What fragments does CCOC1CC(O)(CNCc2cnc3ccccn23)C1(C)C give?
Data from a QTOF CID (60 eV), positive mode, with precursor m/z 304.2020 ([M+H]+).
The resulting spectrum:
78.0340 / 33, 108.0811 / 7 = C7H10N+, 109.0878 / 4 = C7H11N+, 119.0609 / 100 = C7H7N2+, 124.1126 / 3 = C8H14N+, 131.0607 / 7 = C8H7N2+
CCS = 177.0
